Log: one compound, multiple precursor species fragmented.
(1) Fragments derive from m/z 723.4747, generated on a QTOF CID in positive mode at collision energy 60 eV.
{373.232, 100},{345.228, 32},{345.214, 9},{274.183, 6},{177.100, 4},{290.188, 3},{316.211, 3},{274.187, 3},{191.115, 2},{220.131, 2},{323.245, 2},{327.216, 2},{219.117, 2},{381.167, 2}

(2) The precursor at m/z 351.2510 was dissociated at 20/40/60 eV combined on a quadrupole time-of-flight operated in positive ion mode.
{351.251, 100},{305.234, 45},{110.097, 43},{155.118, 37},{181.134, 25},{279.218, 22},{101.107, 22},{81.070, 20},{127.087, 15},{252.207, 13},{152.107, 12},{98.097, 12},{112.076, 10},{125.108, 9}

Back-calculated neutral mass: 350.2427 from 723.4747 as [2M+Na]+, 350.2437 from 351.2510 as [M+H]+.
- Top-ranked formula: C17H30N6O2
- Main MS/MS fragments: from the [2M+Na]+ precursor, 373.232 C17H30N6NaO2+; 177.100 C8H14N2NaO+
- Connectivity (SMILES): CN1CCN(C(=O)CCNC2CCCCC2n2cc(CO)nn2)CC1
